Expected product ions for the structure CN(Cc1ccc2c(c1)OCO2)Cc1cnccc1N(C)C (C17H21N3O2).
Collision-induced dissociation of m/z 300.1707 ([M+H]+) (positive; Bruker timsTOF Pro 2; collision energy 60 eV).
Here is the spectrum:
Peak m/z	abundance	ion
137.1079	3	C8H13N2+
135.0449	100	C8H7O2+
123.0926	99	C7H11N2+
121.0767	4	C7H9N2+
107.0610	48	C6H7N2+
105.0341	13	C7H5O+
94.0654	9	C6H8N+
93.0581	3	C6H7N+
80.0507	11	C5H6N+
79.0545	11	C6H7+
79.0417	14	C5H5N+
77.0389	33	C6H5+
CCS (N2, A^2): 164.1
